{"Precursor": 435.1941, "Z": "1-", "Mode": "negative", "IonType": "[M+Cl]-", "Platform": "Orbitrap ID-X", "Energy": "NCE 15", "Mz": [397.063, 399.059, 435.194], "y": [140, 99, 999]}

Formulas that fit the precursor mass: C18H25FN10 (-0.2 ppm), C14H30F2N6O5 (+0.3 ppm), C24H32O5 (-0.7 ppm); 33 CHNOPSFCl formulas within 5 ppm
Formula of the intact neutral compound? C24H32O5
